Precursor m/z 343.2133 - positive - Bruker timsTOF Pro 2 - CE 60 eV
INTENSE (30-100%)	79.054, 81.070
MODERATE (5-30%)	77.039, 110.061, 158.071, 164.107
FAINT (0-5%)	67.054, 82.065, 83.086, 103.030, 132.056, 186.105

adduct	[M+H]+
neutral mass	342.2056
precursor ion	C19H27N4O2+
formula	C19H26N4O2
rdbe	9
groups	amide; methoxy; aniline nitrogen; nitrile; pyridine; piperidine
smiles	COCCC1(C(=O)N2CCC(Nc3ccc(C#N)cn3)CC2)CCC1
